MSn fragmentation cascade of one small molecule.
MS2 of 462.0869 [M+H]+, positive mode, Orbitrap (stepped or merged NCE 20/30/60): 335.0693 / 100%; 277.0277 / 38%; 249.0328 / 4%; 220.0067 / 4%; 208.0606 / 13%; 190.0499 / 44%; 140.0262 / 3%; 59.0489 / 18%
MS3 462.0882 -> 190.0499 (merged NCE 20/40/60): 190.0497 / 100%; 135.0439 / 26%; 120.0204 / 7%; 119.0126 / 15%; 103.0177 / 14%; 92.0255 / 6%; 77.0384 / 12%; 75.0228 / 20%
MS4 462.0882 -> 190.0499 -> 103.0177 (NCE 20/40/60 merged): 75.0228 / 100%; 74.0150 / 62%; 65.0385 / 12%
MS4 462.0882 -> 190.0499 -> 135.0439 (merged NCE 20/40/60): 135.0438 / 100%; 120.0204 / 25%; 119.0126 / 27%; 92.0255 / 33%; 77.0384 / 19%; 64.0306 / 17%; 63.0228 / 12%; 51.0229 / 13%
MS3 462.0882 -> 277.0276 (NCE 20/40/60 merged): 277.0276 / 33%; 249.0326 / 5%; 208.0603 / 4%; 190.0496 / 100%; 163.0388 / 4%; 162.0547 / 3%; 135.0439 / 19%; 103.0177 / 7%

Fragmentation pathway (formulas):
C21H21ClN3O5S+ -(C9H12ClNO)-> C12H9N2O4S+
1. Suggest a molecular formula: C21H20ClN3O5S
2. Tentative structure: COCCn1c(SCC(=O)Nc2ccccc2Cl)nc2cc(C(=O)OC)ccc2c1=O
